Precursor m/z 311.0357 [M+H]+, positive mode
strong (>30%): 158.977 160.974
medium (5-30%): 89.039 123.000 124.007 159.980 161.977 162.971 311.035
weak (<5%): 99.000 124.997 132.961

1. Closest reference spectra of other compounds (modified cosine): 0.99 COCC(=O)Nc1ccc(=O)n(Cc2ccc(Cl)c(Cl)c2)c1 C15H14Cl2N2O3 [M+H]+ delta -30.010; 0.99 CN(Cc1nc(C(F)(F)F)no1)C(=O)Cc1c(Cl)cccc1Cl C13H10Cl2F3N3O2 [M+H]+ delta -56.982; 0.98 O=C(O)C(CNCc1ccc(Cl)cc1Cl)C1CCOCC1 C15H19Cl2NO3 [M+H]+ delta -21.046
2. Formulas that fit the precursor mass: C7H12Cl2N8S (+0.5 ppm), C14H12Cl2N2O2 (+2.7 ppm), C17H8ClFN2O (-8.0 ppm); 91 CHNOPSFCl formulas within 10 ppm
3. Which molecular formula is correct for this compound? C14H12Cl2N2O2
4. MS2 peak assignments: 158.977 C7H5Cl2+, 123.000 C7H4Cl+, 89.039 C7H5+
5. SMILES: Clc1cc(Cn2cc(NC(C)=O)ccc2=O)ccc1Cl
6. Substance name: N-{1-[(3,4-dichlorophenyl)methyl]-6-oxo-1,6-dihydropyridin-3-yl}acetamide
7. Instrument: Bruker timsTOF Pro 2
8. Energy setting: stepped 20/40/60 eV
9. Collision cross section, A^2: 170.9
